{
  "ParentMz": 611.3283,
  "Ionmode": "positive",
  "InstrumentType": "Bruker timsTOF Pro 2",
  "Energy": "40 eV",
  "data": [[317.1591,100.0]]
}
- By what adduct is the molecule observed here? [2M+Na]+
- Predicted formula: C14H22N4O3
